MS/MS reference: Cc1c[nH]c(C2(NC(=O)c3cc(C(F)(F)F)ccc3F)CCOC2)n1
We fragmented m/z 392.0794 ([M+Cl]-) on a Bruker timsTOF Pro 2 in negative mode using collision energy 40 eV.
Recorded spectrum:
(336.097,32) (C16H13F3N3O2-)
(318.086,100) (C16H11F3N3O-)
(290.095,23)
(288.072,27)
(252.049,5)
(186.014,8)
(149.071,18) (C8H9N2O-)
(121.076,12) (C7H9N2-)
CCS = 183.6
